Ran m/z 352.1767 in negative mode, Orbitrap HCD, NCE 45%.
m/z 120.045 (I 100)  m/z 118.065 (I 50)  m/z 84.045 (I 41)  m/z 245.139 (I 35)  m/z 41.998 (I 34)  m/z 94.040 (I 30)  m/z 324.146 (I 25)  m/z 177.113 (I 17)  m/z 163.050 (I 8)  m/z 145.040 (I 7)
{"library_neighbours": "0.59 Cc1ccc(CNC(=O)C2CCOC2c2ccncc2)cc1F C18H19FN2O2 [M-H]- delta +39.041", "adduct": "[M-H]-", "formula": "C19H23N5O2", "fragments": "324.146 C17H18N5O2-, 245.139 C13H17N4O-, 177.113 C9H13N4-, 120.045 C7H6NO-, 118.065 C8H8N-, 94.040 C4H4N3-, 84.045 C4H6NO-, 41.998 CNO-", "rdbe": "11", "smiles": "C1(NC(=O)C2CCOC2c2cccnc2)CCCN(c2cccnn2)C1"}
